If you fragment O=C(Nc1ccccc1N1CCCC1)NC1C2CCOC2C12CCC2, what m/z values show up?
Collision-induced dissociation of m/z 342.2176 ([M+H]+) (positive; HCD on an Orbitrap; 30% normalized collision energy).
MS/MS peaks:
data <- data.frame(peak_mz = c(147.0553, 163.1230, 189.1022, 342.2167),
  height = c(9, 27, 100, 3),
  assignment = c("C8H7N2O+", "C10H15N2+", "C11H13N2O+", "C20H28N3O2+"))
